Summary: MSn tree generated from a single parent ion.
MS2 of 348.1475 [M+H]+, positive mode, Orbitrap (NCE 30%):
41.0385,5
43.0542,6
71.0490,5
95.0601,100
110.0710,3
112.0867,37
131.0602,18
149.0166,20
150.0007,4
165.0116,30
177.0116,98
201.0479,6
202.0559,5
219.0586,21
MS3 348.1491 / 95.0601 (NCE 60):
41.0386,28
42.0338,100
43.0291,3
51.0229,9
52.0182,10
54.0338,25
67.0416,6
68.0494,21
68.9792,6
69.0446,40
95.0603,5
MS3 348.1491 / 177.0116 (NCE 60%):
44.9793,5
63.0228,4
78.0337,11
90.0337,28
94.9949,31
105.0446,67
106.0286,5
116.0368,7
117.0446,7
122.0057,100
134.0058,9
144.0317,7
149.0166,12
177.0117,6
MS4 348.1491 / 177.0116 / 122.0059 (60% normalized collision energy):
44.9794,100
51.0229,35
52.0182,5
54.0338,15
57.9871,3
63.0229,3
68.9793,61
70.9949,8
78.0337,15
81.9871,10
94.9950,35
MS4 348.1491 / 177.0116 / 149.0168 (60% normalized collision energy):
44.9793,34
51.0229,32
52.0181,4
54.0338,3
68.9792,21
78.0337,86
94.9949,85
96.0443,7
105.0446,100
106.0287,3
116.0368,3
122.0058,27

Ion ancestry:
C16H22N5O2S+, minus C11H15N3O2S gives C5H7N2+
C16H22N5O2S+, minus C8H17N3O gives C8H5N2OS+, minus C2HNO gives C6H4NS+
C16H22N5O2S+, minus C8H17N3O gives C8H5N2OS+, minus CO gives C7H5N2S+
Question: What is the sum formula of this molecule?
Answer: C16H21N5O2S
Question: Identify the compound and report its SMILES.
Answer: CCCCNc1cc(C#N)ccc1S(=O)(=O)NCCc1cn[nH]c1
